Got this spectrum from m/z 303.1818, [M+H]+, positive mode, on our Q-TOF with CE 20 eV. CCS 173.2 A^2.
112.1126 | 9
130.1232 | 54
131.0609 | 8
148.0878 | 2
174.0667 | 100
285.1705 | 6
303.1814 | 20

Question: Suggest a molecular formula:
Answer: C16H22N4O2
Question: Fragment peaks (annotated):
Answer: 285.1705 C16H21N4O+, 174.0667 C9H8N3O+, 131.0609 C8H7N2+, 130.1232 C7H16NO+, 112.1126 C7H14N+
Question: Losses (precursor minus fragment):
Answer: H2O (water) to 285.1705
Question: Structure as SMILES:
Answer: CC(C)(O)C1CCCN1C(=O)NCc1cn2ccccc2n1
